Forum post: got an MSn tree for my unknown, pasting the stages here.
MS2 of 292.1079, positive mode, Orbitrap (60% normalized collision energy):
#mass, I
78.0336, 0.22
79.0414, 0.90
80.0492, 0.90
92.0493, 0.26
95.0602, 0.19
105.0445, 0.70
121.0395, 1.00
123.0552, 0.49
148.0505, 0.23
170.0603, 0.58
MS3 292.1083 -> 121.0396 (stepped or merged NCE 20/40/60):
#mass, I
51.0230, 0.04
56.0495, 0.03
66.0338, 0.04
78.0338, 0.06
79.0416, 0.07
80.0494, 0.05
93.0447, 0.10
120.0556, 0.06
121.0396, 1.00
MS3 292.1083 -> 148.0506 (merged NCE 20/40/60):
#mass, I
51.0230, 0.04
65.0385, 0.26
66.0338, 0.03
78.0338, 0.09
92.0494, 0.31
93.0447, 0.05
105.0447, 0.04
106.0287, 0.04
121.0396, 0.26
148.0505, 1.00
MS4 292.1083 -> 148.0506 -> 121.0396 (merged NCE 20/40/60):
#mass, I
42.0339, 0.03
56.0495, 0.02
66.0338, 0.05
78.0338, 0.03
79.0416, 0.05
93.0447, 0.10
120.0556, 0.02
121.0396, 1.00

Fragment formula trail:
C17H14N3O2+ -(C11H9NO)-> C6H5N2O+
C17H14N3O2+ -(C10H8O)-> C7H6N3O+ -(CHN)-> C6H5N2O+
1. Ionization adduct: [M+H]+
2. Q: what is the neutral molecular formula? C17H13N3O2
3. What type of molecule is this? Benzenoids > Naphthalenes > Naphthols and derivatives
4. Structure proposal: O=C(NN=Cc1c(O)ccc2ccccc12)c1ccncc1
